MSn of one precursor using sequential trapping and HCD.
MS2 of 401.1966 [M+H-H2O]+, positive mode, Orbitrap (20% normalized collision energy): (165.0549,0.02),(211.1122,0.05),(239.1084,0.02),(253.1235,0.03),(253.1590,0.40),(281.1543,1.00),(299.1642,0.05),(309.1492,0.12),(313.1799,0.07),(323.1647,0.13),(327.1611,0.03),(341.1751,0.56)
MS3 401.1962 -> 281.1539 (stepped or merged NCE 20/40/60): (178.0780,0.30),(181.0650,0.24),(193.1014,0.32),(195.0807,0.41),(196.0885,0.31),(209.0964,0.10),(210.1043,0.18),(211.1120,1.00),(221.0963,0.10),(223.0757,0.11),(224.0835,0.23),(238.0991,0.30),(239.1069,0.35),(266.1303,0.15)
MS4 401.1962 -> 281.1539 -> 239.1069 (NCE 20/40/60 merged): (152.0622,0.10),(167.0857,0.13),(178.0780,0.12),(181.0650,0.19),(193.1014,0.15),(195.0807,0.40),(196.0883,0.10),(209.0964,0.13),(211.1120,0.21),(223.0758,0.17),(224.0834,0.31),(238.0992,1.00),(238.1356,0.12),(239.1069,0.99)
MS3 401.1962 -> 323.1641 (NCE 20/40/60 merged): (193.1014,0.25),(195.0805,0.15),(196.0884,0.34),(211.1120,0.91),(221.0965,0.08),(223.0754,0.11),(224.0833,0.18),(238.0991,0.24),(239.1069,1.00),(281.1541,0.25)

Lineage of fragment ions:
C23H29O6+ -(C4H8O4)-> C19H21O2+ -(C3H6)-> C16H15O2+
C23H29O6+ -(C2H6O3)-> C21H23O3+
So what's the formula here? C23H30O7
Predicted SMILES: COC(=O)C1(C)CCC(=O)C2(C)c3c(O)cc(C(C)C)cc3C(O)C(OC(C)=O)C12
